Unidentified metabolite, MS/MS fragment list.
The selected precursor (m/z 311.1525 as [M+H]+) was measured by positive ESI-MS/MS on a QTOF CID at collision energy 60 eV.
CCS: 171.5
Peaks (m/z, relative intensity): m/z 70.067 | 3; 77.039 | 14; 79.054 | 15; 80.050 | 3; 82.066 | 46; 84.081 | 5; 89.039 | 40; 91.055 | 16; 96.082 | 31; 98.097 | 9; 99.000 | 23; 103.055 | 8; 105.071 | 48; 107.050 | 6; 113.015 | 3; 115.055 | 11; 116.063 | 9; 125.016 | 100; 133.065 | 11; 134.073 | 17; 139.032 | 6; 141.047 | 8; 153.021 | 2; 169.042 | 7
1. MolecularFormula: C16H23ClN2O2
2. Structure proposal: Cc1ccc(Cl)c(OC(C)C(=O)N2CCC(N)CC2C)c1
3. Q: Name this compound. 1-(4-amino-2-methylpiperidin-1-yl)-2-(2-chloro-5-methylphenoxy)propan-1-one
